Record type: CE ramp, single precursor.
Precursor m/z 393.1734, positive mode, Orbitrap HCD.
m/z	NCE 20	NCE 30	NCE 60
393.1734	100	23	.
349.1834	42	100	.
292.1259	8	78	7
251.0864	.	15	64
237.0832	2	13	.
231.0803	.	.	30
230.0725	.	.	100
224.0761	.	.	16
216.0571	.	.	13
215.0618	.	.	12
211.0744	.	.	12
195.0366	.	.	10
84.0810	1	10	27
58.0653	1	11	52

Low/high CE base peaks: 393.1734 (C19H23F2N4O3+) / 230.0725 (C12H9FN3O+).
Q: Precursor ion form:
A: [M+H]+
Q: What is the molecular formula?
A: C19H22F2N4O3
Q: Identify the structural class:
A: Quinoline carboxylic acids
Q: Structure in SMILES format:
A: CC1CN(c2c(F)c(N)c3c(=O)c(C(=O)O)cn(C4CC4)c3c2F)CC(C)N1
Q: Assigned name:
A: sparfloxacin
